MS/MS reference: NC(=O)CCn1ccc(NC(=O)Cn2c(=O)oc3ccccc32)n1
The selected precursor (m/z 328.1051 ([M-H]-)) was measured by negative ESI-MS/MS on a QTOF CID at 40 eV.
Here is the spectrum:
93.0338 / 13 | 108.0200 / 100 C4H2N3O- | 118.0292 / 21 C7H4NO- | 120.0447 / 36 C7H6NO- | 132.0421 / 22 | 132.0464 / 33 C8H6NO- | 134.0239 / 32 C7H4NO2- | 179.0570 / 10 C7H7N4O2-
Ion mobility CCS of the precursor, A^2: 195.0
